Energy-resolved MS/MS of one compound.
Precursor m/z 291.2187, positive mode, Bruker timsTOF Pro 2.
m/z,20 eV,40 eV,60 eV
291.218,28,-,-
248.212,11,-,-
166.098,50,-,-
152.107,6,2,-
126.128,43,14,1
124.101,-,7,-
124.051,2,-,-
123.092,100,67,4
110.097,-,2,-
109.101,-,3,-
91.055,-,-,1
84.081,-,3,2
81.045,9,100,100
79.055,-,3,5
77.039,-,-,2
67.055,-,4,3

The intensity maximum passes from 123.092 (C7H11N2+) at low energy to 81.045 (C4H5N2+) at high energy.
Question: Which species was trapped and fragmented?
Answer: [M+H]+
Question: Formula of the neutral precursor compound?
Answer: C16H26N4O
Question: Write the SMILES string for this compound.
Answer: CC(C)n1ccc(CNC(=O)N2CCC(CC3CC3)C2)n1
